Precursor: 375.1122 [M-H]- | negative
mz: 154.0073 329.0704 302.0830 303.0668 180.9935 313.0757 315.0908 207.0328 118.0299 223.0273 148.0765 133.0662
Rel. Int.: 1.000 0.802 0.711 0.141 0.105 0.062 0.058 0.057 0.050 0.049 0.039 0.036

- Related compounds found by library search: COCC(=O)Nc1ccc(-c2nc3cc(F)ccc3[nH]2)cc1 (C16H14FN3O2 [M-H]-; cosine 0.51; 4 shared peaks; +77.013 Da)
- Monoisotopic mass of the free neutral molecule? 376.1190
- Candidate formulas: C12H27Cl2N4O3P (-0.8 ppm), C19H21ClN2O4 (+1.3 ppm), C21H12N8 (+2.6 ppm), C9H18F6N4O5 (+3.6 ppm); 130 CHNOPSFCl formulas within 10 ppm
- What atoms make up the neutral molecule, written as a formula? C19H21ClN2O4
- Label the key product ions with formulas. 329.0704 C17H14ClN2O3-, 315.0908 C17H16ClN2O2-, 313.0757 C17H14ClN2O2-, 180.9935 C8H4ClNO2-, 154.0073 C7H5ClNO-
- Which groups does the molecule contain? amide; methoxy; secondary amine; benzene ring; aryl chloride
- Report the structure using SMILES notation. COc1cc(CNC2COc3ccccc3C2)cc(Cl)c1OCC(N)=O
- MS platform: Bruker timsTOF Pro 2
- Energy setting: 40 eV
- Collision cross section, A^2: 190.1
